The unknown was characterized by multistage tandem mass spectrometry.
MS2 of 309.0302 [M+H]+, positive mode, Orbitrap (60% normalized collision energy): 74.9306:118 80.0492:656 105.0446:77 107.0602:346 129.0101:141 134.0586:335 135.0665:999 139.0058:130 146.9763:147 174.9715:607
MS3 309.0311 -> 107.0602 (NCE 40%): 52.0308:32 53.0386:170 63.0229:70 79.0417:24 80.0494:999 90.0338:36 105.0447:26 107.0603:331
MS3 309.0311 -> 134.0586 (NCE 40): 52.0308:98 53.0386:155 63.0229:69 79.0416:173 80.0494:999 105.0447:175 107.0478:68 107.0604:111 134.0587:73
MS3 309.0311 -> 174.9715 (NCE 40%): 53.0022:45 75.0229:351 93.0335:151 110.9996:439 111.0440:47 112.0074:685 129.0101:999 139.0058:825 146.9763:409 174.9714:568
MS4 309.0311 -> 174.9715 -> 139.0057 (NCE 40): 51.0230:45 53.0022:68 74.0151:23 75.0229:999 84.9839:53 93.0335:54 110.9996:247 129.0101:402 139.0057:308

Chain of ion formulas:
C13H11Cl2N4O+ -(C7H5Cl2O)-> C6H6N4+
C13H11Cl2N4O+ -(C6H6N4)-> C7H5Cl2O+
Provide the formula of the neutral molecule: C13H10Cl2N4O. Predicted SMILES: Oc1c(Cl)cc(Cl)cc1CNc1ccc2n[nH]nc2c1.
